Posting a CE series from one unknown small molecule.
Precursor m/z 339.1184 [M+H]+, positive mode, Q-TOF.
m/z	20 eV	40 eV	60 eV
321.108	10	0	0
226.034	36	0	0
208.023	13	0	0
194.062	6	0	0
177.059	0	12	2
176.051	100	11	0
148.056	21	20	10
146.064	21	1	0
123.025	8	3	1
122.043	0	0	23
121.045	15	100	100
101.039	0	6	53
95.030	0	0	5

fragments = 226.034 C10H9FNO2S+; 208.023 C10H7FNOS+; 176.051 C10H7FNO+; 148.056 C9H7FN+; 146.064 C6H12NOS+
formula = C16H19FN2O3S
smiles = c1(-c2ccc(F)cc2)nc(CS(=O)C(C)C(=O)NCCC)co1
